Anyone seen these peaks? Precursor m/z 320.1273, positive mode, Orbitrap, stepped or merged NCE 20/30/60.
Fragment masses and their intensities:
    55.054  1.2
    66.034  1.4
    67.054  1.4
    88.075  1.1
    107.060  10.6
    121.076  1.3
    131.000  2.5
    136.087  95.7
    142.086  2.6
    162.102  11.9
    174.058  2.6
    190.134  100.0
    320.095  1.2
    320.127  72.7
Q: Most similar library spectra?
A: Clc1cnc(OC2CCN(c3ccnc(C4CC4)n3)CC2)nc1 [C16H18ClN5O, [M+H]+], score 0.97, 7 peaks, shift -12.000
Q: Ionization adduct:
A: [M+H]+
Q: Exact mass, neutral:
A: 319.1200
Q: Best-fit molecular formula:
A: C15H18ClN5O
Q: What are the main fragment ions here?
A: 190.134 C11H16N3+, 162.102 C9H12N3+, 136.087 C7H10N3+, 107.060 C6H7N2+
Q: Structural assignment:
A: Cc1cc(N2CCC(Oc3ncc(Cl)cn3)CC2)nc(C)n1
